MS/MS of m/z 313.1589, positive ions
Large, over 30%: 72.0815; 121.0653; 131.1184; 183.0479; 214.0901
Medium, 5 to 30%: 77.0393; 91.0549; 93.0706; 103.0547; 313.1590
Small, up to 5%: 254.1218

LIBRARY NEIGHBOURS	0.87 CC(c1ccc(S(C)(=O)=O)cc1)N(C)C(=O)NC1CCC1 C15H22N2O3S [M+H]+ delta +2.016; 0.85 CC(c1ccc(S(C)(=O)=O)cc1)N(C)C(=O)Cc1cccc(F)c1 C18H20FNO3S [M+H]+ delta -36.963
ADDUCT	[M+H]+
NEUTRAL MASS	312.1508
FORMULA	C15H24N2O3S
FRAGMENTS	214.0901 C10H16NO2S+, 183.0479 C9H11O2S+, 131.1184 C6H15N2O+, 121.0653 C8H9O+, 103.0547 C8H7+, 91.0549 C7H7+, 77.0393 C6H5+, 72.0815 C4H10N+
RDBE	5
SMILES	CCCC(N)C(=O)N(C)C(C)c1ccc(S(C)(=O)=O)cc1
INSTRUMENT	Bruker timsTOF Pro 2
COLLISION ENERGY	stepped 20/40/60 eV
CCS	179.6
